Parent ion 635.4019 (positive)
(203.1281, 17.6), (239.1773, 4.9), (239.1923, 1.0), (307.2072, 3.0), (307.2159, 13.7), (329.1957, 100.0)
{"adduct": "[2M+Na]+", "formula": "C16H26N4O2", "name": "1-[4-ethyl-3-(1H-imidazol-2-yl)piperazine-1-carbonyl]cyclohexan-1-ol", "smiles": "CCN1CCN(C(=O)C2(O)CCCCC2)CC1c1ncc[nH]1", "instrument": "Bruker timsTOF Pro 2", "collision_energy": "20/40/60 eV combined", "ccs": "252.2"}
